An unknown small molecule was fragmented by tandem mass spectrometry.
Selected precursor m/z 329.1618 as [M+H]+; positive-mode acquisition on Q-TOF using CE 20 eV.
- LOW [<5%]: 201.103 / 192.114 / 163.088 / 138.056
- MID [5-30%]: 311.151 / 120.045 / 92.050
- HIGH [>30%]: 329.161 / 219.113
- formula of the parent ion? C17H21N4O3+
- What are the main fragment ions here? 311.151 C17H19N4O2+, 219.113 C12H15N2O2+, 138.056 C7H8NO2+, 120.045 C7H6NO+, 92.050 C6H6N+
- Which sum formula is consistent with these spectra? C17H20N4O3
- Which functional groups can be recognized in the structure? amide, pyridine, morpholine
- Annotation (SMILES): Cc1cccc(C(=O)N2CCOC(C)C2c2nc(C3CC3)no2)n1
